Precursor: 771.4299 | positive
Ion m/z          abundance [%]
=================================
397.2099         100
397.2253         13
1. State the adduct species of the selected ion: [2M+Na]+
2. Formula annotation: C21H30N2O4
3. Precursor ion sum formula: C42H60N4NaO8+
4. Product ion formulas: 397.2099 C21H30N2NaO4+
5. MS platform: Bruker timsTOF Pro 2
6. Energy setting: 20 eV
7. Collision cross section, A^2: 281.3
